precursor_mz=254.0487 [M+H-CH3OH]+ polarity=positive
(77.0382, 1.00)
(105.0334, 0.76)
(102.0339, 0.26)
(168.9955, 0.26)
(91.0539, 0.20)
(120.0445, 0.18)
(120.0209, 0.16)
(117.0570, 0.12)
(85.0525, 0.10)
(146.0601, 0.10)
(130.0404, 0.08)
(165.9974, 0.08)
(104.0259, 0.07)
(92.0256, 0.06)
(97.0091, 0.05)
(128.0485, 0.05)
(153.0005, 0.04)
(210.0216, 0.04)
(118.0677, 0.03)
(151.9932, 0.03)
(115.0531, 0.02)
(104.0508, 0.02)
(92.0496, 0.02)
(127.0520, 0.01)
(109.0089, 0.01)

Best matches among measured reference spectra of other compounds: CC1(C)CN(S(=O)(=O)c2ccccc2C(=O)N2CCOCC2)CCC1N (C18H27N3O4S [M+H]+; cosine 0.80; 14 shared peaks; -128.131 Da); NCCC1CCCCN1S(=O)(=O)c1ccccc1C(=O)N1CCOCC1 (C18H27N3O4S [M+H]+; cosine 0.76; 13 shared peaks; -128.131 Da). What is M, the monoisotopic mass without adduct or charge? 285.0671. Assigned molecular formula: C12H15NO5S. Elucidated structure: COC(=O)c1ccccc1S(=O)(=O)N1CCOCC1. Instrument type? Bruker timsTOF Pro 2. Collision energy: 40 eV. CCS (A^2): 143.9.
